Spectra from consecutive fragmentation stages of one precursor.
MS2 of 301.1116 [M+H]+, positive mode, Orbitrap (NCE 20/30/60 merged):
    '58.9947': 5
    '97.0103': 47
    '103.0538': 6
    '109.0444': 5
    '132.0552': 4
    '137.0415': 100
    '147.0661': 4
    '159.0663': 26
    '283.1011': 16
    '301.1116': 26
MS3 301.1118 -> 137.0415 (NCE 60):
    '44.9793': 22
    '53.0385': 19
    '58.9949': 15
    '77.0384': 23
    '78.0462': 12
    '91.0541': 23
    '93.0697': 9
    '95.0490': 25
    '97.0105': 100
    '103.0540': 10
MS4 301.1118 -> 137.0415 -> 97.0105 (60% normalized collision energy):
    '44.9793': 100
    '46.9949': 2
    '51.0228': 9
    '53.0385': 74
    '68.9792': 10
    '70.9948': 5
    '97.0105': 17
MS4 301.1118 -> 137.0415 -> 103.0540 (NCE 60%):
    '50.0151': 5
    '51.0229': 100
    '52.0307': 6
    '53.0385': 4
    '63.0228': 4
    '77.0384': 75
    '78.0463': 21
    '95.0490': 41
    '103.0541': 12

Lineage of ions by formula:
C15H17N4OS+ -(C7H8N4O)-> C8H9S+ -(C3H4)-> C5H5S+
C15H17N4OS+ -(C7H8N4O)-> C8H9S+ -(H2S)-> C8H7+
FORMULA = C15H16N4OS
SMILES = CC(O)(CNc1ncnc2cnccc12)Cc1ccsc1
